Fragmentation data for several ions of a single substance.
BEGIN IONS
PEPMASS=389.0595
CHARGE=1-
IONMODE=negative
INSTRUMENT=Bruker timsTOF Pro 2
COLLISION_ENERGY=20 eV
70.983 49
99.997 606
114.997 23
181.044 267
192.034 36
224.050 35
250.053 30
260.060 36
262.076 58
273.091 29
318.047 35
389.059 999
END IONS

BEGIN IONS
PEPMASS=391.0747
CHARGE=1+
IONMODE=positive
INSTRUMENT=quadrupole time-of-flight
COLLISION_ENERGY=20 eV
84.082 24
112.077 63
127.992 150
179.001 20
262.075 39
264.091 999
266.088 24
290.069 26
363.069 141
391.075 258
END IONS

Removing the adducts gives 390.0668 from 389.0595 as [M-H]-; 390.0674 from 391.0747 as [M+H]+.
{"formula": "C16H15ClN6O2S", "fragments": "from the [M+H]+ precursor, 262.075 C13H13ClN3O+; 112.077 C6H10NO+", "smiles": "O=C(Nc1cnns1)N1CCCC(c2nc(-c3ccc(Cl)cc3)no2)C1"}
